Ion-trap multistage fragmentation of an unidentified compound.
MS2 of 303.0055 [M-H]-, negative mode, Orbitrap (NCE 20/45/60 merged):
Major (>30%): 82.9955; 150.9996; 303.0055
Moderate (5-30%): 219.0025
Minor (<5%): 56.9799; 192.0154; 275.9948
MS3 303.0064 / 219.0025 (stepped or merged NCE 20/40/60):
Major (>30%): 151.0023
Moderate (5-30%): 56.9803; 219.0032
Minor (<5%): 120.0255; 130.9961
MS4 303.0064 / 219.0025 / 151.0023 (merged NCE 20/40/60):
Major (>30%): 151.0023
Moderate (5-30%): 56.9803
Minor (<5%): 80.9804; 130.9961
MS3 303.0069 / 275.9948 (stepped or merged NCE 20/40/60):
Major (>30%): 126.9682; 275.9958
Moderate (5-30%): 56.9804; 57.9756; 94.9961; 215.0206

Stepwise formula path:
C14H8FN2OS2-, minus CHN gives C13H7FNOS2-
Proposed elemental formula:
C14H9FN2OS2
Structure, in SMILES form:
O=C(Nc1nc(-c2ccc(F)cc2)cs1)c1cccs1
